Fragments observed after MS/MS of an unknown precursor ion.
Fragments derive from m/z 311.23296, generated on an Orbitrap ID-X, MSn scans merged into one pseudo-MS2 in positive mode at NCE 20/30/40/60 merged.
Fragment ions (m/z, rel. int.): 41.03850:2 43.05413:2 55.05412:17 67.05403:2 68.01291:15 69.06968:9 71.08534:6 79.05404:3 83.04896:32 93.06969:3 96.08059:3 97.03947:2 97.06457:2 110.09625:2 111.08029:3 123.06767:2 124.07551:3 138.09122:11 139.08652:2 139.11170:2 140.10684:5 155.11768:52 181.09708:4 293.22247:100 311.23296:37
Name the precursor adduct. [M+H]+. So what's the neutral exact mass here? 310.2256. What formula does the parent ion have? C17H31N2O3+. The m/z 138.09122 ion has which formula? C8H12NO+. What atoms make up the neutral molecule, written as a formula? C17H30N2O3. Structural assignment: CCCCCC(O)CCC(=O)NNC1=CC(=O)CC(C)(C)C1.
